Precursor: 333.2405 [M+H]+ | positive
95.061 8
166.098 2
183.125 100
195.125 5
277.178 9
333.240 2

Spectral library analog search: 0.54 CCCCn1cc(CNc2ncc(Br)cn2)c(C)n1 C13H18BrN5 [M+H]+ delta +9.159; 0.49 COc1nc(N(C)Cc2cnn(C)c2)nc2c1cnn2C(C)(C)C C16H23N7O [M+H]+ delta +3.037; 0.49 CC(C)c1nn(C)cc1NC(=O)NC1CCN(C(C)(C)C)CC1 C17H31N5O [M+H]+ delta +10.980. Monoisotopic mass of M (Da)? 332.2325. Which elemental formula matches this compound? C17H28N6O. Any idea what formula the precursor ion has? C17H29N6O+. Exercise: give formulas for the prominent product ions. 277.178 C13H21N6O+, 195.125 C9H15N4O+, 183.125 C8H15N4O+, 95.061 C5H7N2+. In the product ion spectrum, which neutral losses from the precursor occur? C4H8 (butene) to 277.178. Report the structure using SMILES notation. Cc1n[nH]cc1CNC(=O)Nc1cc(C(C)(C)C)nn1C(C)(C)C. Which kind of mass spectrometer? Bruker timsTOF Pro 2. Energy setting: 20 eV. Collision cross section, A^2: 187.7.
